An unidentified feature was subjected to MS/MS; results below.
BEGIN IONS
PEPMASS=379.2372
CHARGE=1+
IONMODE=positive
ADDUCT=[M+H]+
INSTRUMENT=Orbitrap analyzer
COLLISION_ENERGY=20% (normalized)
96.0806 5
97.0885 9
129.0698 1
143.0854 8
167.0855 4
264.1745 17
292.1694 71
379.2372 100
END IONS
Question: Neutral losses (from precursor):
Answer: C4H9NO (morpholine) to 292.1694
Question: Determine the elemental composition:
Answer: C24H30N2O2
Question: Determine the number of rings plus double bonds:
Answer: 11
Question: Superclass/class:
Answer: Benzenoids > Benzene and substituted derivatives > Diphenylmethanes
Question: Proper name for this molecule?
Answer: doxapram
Question: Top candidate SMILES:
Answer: CCN1CC(CCN2CCOCC2)C(c2ccccc2)(c2ccccc2)C1=O
